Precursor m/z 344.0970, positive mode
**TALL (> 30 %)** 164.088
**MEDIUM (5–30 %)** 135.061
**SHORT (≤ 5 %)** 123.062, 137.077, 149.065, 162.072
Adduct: [M+H]+
Candidate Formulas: C7H18Cl2F3N7O (-1.4 ppm), C16H14FN5OS (-1.7 ppm), C18H15ClFN3O (+2.8 ppm), C21H11F2N3 (-6.9 ppm); 82 CHNOPSFCl formulas within 10 ppm
Formula: C18H15ClFN3O
Smiles: Fc1ccc2c(c1)CN(Cc1nc(-c3cccc(Cl)c3)no1)CC2
Instrument: Bruker timsTOF Pro 2
Collision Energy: 40 eV
Ccs: 185.5
